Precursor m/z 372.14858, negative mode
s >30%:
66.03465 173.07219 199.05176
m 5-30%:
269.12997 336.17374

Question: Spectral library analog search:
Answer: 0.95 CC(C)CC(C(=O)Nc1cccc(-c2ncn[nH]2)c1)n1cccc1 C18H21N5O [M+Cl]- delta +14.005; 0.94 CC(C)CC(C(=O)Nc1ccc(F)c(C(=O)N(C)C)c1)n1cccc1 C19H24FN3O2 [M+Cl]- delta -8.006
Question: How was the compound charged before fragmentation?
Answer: [M+Cl]-
Question: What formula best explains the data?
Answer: C20H23N3O2
Question: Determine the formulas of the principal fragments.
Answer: 269.12997 C16H17N2O2-; 199.05176 C11H7N2O2-; 173.07219 C10H9N2O-; 66.03465 C4H4N-
Question: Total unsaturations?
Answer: 11
Question: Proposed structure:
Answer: Cc1cc(=O)[nH]c2cc(NC(=O)C(CC(C)C)n3cccc3)ccc12
Question: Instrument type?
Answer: Orbitrap ID-X
Question: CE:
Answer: 60% (normalized)
